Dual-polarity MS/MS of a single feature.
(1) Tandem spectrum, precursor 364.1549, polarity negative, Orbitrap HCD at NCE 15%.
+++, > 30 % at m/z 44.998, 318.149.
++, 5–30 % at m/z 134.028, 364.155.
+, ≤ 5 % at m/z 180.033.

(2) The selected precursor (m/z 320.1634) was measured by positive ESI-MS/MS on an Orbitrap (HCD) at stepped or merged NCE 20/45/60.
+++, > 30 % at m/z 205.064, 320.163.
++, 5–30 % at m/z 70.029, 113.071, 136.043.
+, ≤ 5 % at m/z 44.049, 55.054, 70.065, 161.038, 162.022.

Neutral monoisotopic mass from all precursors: 319.1567 from 364.1549 as [M+HCOO]-; 319.1561 from 320.1634 as [M+H]+.
1. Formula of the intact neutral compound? C13H25N3O4S
2. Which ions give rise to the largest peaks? from the [M+H]+ precursor, 205.064 C7H13N2O3S+, 136.043 C4H10NO2S+, 113.071 C5H9N2O+, 70.029 C3H4NO+, 44.049 C2H6N+
3. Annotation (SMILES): CC1(C)COCCN1CCNC(=O)N1CCS(=O)(=O)CC1
